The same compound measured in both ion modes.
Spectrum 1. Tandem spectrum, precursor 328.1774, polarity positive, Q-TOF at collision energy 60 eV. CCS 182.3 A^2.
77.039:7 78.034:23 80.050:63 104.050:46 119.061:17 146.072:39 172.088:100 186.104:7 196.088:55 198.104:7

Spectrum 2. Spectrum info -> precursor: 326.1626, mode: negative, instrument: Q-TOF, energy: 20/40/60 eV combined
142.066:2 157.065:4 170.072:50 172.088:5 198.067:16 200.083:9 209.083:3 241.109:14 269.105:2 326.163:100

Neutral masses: 327.1701 from 328.1774 as [M+H]+; 327.1699 from 326.1626 as [M-H]-.
Question: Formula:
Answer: C17H21N5O2
Question: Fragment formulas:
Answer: from the [M-H]- precursor, 241.109 C13H13N4O-, 200.083 C11H10N3O-, 198.067 C11H8N3O-, 172.088 C10H10N3-, 170.072 C10H8N3-
Question: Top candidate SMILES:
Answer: O=C(CN1CC(O)CC1c1n[nH]c(-c2ccccc2)n1)NC1CC1
